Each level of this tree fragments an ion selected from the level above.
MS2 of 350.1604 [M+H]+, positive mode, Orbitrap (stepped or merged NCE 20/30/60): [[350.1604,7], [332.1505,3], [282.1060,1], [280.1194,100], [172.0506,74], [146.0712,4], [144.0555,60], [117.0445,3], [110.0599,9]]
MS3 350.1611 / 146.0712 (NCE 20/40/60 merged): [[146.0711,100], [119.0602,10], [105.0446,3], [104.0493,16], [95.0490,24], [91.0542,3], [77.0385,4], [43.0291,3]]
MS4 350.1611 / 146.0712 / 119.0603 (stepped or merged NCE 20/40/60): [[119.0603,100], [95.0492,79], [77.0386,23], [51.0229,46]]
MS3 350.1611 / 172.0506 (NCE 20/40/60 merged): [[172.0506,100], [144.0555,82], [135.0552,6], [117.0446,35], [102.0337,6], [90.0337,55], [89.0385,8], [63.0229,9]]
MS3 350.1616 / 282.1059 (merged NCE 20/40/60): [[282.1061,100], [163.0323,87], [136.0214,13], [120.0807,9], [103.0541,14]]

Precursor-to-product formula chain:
C19H20N5O2+, minus C11H12N2O2 gives C8H8N3+, minus CHN gives C7H7N2+
C19H20N5O2+, minus C10H14N2O gives C9H6N3O+
formula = C19H19N5O2
smiles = CC(C)C(=O)Nc1cccc(NC(=O)c2cccc(-c3ncn[nH]3)c2)c1
